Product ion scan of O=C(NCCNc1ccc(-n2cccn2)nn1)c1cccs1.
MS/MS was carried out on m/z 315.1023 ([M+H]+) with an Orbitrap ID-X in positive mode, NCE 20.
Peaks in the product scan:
315.1024,100% <C14H15N6OS+>;
154.0320,48% <C7H8NOS+>;
297.0919,45% <C14H13N6S+>;
188.0930,14% <C9H10N5+>;
162.0773,8% <C7H8N5+>;
110.9899,6% <C5H3OS+>;
231.0992,3% <C10H11N6O+>
